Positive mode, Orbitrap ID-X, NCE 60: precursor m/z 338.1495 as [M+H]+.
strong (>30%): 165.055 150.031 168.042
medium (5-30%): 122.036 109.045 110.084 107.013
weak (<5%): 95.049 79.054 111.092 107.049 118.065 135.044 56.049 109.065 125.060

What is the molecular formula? C19H19N3O3. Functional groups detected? amide; methoxy; benzene ring; pyrazole. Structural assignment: COc1cccc(OC)c1C(=O)Nc1cnn(-c2ccccc2)c1C.
